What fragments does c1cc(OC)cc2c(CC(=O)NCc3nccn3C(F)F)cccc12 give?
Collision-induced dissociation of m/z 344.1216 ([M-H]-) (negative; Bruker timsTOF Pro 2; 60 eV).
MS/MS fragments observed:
above 30% of base peak: m/z 156.058 [C6H7FN3O-]
5-30%: m/z 96.058, 94.041 [C4H4N3-], 182.042, 182.038, 133.049
